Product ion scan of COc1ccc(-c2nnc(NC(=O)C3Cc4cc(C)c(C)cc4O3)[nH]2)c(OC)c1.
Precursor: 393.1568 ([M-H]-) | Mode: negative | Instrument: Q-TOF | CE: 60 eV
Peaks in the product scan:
    Ion m/z  norm. int.
   148.0404        1.00
   134.0245        0.98
   161.0402        0.95
   203.0577        0.90
   175.0609        0.90
   216.0292        0.82
   204.0656        0.73
   118.0295        0.72
   147.0812        0.57
   133.0193        0.50
   174.0548        0.47
   145.0406        0.44
   188.0412        0.28
   230.0449        0.25
   201.0418        0.25
   189.0419        0.17
   145.0658        0.15
    90.0355        0.12
   159.0321        0.12
   200.0341        0.11
